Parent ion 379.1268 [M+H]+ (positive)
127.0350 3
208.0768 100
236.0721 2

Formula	C19H17F3N2O3
Fragments	208.0768 C11H11FNO2+
Rdbe	11
Smiles	c1(F)ccc2c(c1)C(C(=O)NCc1c(F)cccc1F)N(C(=O)OC)CC2
Instrument	Orbitrap ID-X
Collision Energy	NCE 20
